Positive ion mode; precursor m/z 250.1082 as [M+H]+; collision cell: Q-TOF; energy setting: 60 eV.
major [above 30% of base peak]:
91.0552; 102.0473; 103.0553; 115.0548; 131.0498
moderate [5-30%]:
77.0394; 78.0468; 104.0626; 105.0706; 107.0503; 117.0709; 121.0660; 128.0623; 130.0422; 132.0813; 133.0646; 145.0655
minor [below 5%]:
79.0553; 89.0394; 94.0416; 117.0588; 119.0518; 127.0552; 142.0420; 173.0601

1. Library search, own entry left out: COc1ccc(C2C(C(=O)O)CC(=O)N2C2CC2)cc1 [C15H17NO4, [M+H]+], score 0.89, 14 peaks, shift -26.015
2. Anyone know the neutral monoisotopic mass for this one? 249.1001
3. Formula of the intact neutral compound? C13H15NO4
4. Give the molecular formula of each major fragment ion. 131.0498 C9H7O+; 115.0548 C9H7+; 91.0552 C7H7+
5. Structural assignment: COc1ccc(C2C(C(=O)O)CC(=O)N2C)cc1
